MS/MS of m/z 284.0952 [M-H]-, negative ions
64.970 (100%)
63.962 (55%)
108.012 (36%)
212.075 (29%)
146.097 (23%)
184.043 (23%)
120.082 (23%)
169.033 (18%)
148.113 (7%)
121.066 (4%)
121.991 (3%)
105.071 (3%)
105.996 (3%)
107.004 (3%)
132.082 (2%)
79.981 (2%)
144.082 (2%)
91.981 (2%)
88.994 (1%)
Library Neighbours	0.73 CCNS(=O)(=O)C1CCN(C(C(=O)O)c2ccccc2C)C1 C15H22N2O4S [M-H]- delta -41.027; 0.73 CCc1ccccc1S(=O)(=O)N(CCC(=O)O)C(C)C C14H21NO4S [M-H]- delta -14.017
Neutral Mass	285.1035
Candidate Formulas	C10H17F2NO6 (+0.3 ppm), C14H12FN5O (-0.4 ppm), C13H19NO4S (-3.5 ppm), C9H12F5N5 (+4.2 ppm); 14 CHNOPSFCl formulas within 5 ppm
Formula	C13H19NO4S
Smiles	CCN(CCC(=O)O)S(=O)(=O)c1ccc(C)c(C)c1
Instrument	Orbitrap ID-X
Collision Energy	NCE 60
